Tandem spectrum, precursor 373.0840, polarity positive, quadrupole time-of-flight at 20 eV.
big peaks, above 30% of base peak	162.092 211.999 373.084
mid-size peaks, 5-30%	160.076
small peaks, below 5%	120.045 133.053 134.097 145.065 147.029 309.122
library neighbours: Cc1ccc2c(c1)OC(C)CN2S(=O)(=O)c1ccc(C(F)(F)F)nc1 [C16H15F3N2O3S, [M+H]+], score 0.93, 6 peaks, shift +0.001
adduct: [M+H]+
formula: C16H15F3N2O3S
precursor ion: C16H16F3N2O3S+
smiles: CCC1CN(S(=O)(=O)c2ccc(C(F)(F)F)nc2)c2ccccc2O1
